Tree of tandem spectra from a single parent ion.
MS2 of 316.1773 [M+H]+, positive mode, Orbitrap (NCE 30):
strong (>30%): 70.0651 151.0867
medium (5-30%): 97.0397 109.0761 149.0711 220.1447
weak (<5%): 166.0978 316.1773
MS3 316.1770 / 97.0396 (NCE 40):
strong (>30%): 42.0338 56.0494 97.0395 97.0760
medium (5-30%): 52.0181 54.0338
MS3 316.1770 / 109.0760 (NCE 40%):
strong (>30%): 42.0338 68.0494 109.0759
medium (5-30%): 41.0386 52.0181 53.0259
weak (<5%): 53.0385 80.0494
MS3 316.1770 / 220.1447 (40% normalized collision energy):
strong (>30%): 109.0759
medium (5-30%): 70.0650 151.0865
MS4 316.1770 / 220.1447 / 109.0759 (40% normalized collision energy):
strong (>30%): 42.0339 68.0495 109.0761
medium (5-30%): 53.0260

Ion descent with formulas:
C16H22N5O2+, minus C12H17N3O gives C4H5N2O+
C16H22N5O2+, minus C10H13N3O2 gives C6H9N2+
C16H22N5O2+, minus C4H4N2O gives C12H18N3O+, minus C6H9NO gives C6H9N2+
formula: C16H21N5O2
smiles: Cc1n[nH]c(C)c1CCC(=O)N1CCC(Oc2cccnn2)C1
